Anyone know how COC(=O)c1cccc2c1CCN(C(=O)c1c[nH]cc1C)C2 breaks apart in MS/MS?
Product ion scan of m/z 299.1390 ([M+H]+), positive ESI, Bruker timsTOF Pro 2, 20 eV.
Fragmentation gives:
(91.0544,0.03)[C7H7+]  (108.0447,0.35)[C6H6NO+]  (115.0547,0.03)[C9H7+]  (131.0858,0.21)[C10H11+]  (142.0652,0.02)[C10H8N+]  (143.0496,0.06)[C10H7O+]  (175.0756,0.24)[C11H11O2+]  (176.0738,0.08)  (186.0556,0.06)[C11H8NO2+]  (192.1024,0.07)[C11H14NO2+]  (218.0816,0.87)[C12H12NO3+]  (224.1074,0.06)[C15H14NO+]  (267.1131,0.23)[C16H15N2O2+]  (299.1391,1.00)[C17H19N2O3+]
